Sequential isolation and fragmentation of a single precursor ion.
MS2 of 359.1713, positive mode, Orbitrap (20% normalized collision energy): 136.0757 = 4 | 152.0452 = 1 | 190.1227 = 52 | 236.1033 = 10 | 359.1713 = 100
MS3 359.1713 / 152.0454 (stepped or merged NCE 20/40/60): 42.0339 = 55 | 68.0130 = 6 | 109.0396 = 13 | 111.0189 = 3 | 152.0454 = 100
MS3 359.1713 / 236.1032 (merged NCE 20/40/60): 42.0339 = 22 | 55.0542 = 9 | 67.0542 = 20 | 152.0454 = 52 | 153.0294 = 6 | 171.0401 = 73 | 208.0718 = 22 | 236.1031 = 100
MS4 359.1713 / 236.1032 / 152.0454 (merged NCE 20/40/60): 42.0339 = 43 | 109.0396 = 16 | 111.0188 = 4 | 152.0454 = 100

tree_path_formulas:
C18H23N4O4+, minus C12H17NO2 gives C6H6N3O2+
C18H23N4O4+, minus C7H9NO gives C11H14N3O3+, minus C5H8O gives C6H6N3O2+
How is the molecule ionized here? [M+H]+. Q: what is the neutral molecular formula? C18H22N4O4. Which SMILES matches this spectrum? COc1ccccc1N1CCC(NC(=O)c2cn(C)c(=O)[nH]c2=O)CC1.
